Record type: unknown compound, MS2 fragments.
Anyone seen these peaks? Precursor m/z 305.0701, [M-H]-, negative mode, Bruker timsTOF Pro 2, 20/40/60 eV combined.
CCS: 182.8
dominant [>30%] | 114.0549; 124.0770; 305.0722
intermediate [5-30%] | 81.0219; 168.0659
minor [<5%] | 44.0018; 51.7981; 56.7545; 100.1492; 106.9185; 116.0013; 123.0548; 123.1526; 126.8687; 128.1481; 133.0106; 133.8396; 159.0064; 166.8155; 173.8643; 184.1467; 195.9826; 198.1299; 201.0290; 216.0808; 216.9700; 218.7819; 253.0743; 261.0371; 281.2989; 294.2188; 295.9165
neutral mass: 306.0771
precursor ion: C15H14ClN2O3-
fragments: 114.0549 C5H8NO2-
formula: C15H15ClN2O3
rdbe: 9
groups: carboxylic acid, tertiary amine, benzene ring, pyrrolidine, aryl chloride
smiles: o1nc(-c2ccc(Cl)cc2)cc1CN1CCCC1C(=O)O
